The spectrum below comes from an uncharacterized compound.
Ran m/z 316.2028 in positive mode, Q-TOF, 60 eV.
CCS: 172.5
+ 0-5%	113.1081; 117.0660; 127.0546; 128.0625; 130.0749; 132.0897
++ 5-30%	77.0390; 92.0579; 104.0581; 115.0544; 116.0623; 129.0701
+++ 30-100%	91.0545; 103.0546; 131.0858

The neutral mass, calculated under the [M+H]+ assumption, is 316.2028 - 1.0073 = 315.1955 Da.
18 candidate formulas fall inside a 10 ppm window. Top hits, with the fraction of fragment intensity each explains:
C11H25N9S +0.5 ppm, 84%
C15H26FN3O3 -0.9 ppm, 51%
C18H25N3O2 +2.7 ppm, 99%
C11H22FN9O +7.6 ppm, 85%
C13H23F2N7 -8.8 ppm, 85%
C18H25N3O2 accounts for the largest share of fragment intensity and is selected (+2.7 ppm, RDBE 8).
Annotated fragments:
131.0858 C10H11+, loss of C8H15N3O2
129.0701 C10H9+, loss of C8H17N3O2
116.0623 C9H8+, loss of C9H18N3O2
115.0544 C9H7+, loss of C9H19N3O2
103.0546 C8H7+, loss of C10H19N3O2
91.0545 C7H7+, loss of C11H19N3O2
77.0390 C6H5+, loss of C12H21N3O2; phenyl
Solution: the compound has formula C18H25N3O2 and SMILES NC(=O)CN1CCCN(C(=O)C2(c3ccccc3)CCC2)CC1.
